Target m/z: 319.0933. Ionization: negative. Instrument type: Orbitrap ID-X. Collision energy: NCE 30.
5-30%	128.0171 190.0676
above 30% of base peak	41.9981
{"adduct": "[M-H]-", "formula": "C13H18F2N2O3S", "precursor_ion": "C13H17F2N2O3S-", "fragments": "128.0171 C5H6NOS-, 41.9981 CNO-", "smiles": "c1nc(COC)sc1C(=O)NCC1(O)CCC(F)(F)CC1"}
